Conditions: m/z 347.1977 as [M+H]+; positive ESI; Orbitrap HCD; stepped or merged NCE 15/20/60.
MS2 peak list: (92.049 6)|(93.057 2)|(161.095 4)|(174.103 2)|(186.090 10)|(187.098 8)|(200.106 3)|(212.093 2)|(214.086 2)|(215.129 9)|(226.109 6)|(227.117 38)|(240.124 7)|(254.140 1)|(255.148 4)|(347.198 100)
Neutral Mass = 346.1906
Fragments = 240.124 C13H14N5+, 227.117 C12H13N5+, 226.109 C12H12N5+
Formula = C20H22N6
Rdbe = 13
Groups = aniline nitrogen; pyridine; pyrazole; pyrimidine
Smiles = CCCc1cc(NCc2cccnc2)n2nc3nc(C)cc(C)c3c2n1
